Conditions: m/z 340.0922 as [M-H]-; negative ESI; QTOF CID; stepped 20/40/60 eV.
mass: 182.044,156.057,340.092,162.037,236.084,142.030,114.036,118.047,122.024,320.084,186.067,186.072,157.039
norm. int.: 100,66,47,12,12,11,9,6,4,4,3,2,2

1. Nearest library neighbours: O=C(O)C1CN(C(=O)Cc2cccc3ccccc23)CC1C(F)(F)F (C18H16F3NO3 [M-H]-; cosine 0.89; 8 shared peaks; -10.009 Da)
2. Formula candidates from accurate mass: C11H16N7O4P (-1.9 ppm), C15H14F3N3O3 (+2.2 ppm), C13H25ClNO3PS (+4.0 ppm); 81 CHNOPSFCl formulas within 10 ppm
3. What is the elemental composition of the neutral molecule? C15H14F3N3O3
4. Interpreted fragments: 320.084 C15H12F2N3O3-, 186.067 C10H8N3O-, 182.044 C6H7F3NO2-, 162.037 C6H6F2NO2-, 156.057 C9H6N3-, 142.030 C9H4NO-, 122.024 C6H4NO2-, 118.047 C5H6F2N-
5. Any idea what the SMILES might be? O=C(O)C1CN(C(=O)Cc2cn3ccccc3n2)CC1C(F)(F)F
